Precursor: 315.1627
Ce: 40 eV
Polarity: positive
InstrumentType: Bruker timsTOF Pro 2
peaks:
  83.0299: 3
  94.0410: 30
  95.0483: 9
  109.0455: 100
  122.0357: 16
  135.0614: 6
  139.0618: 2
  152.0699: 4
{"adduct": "[M+H]+", "formula": "C17H19FN4O", "name": "3-amino-N-{[1-(4-fluorophenyl)cyclopentyl]methyl}pyrazine-2-carboxamide", "smiles": "Nc1nccnc1C(=O)NCC1(c2ccc(F)cc2)CCCC1"}
